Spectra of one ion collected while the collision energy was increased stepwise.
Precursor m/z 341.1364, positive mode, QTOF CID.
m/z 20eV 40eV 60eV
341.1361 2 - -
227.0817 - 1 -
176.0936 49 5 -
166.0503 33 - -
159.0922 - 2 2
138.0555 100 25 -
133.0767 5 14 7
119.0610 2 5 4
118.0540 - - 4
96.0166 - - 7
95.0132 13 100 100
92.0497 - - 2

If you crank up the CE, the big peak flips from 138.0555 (C7H8NO2+) to 95.0132 (C5H3O2+).
Adduct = [M+H]+
Formula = C16H16N6O3
Smiles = CC(NC(=O)c1ccco1)C(=O)Nc1cccc(-c2nnnn2C)c1
